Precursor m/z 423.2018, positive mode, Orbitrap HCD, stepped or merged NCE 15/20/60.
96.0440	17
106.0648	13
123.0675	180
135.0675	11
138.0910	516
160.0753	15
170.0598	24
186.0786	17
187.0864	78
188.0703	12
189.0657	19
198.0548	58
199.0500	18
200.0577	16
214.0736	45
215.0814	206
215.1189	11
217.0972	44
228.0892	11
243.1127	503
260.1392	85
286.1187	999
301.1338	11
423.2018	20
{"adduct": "[M+H]+", "formula": "C23H26N4O4", "fragments": "286.1187 C15H16N3O3+, 243.1127 C14H15N2O2+, 138.0910 C8H12NO+", "smiles": "CCOc1ccc(-c2ccc(=O)n(CCNC(=O)Nc3cc(C)ccc3OC)n2)cc1"}
